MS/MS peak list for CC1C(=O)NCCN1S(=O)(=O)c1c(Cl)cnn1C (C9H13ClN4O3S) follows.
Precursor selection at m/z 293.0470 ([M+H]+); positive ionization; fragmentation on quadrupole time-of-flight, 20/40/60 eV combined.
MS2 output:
- big peaks (30-100%): 265.053 [C8H14ClN4O2S+]
- mid-size peaks (5-30%): 293.048 [C9H14ClN4O3S+], 222.010 [C6H9ClN3O2S+], 178.968 [C4H4ClN2O2S+], 149.039 [C4H9N2O2S+], 80.037 [C4H4N2+]
- small peaks (0-5%): 131.001, 115.006 [C4H4ClN2+], 73.979
CCS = 159.1
